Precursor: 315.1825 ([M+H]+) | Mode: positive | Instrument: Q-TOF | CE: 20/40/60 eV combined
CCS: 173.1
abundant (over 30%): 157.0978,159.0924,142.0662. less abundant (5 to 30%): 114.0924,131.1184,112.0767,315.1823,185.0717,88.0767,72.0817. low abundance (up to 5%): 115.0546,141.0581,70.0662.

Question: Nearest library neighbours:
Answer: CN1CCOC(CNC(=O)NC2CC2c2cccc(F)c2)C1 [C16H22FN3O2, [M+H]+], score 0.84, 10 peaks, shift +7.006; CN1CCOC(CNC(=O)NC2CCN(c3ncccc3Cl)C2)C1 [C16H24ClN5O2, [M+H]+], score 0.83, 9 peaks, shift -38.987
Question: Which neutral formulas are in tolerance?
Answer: C9H24ClFN8O (+2.1 ppm), C15H27N2O3P (-2.2 ppm), C17H22N4O2 (+3.0 ppm); 28 CHNOPSFCl formulas within 10 ppm
Question: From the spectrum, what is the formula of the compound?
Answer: C17H22N4O2
Question: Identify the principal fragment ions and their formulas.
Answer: 159.0924 C10H11N2+; 157.0978 C7H13N2O2+; 142.0662 C10H8N+; 131.1184 C6H15N2O+; 114.0924 C6H12NO+
Question: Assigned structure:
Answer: CN1CCOC(CNC(=O)NCc2ccc3ncccc3c2)C1
